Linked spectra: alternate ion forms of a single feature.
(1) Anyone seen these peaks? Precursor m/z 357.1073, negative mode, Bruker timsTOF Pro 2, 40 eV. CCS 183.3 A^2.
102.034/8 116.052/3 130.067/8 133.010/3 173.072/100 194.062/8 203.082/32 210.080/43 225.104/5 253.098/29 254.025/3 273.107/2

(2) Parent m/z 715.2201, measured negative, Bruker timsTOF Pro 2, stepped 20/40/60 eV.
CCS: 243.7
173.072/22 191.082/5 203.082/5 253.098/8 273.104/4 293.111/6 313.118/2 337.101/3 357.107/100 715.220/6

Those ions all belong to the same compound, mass 358.1146 from 357.1073 as [M-H]-; 358.1137 from 715.2201 as [2M-H]-.
Formula	C16H17F3N2O4
Fragments	from the [M-H]- precursor, 253.098 C15H13N2O2-, 210.080 C13H10N2O-, 203.082 C11H11N2O2-, 173.072 C10H9N2O-, 102.034 C7H4N-
Smiles	CC(=O)NCc1ccc(C(=O)N2CC(C(=O)O)C(C(F)(F)F)C2)cc1
